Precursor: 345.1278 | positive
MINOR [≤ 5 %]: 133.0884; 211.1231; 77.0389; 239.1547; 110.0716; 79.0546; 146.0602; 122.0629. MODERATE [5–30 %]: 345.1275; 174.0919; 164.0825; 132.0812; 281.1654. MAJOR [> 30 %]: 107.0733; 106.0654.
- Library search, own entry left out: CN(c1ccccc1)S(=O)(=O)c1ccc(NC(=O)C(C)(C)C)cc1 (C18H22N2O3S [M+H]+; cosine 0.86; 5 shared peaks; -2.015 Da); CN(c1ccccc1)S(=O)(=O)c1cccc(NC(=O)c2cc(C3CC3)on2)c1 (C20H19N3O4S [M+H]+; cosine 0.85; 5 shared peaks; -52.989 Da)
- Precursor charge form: [M+H]+
- Based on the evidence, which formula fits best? C18H20N2O3S
- Formula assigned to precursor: C18H21N2O3S+
- Marker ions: 77.0389 = phenyl
- Annotated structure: CC(=O)N1CCCc2ccc(S(=O)(=O)Nc3ccc(C)cc3)cc21
- MS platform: Bruker timsTOF Pro 2
- Energy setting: 20/40/60 eV combined
- CCS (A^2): 177.3
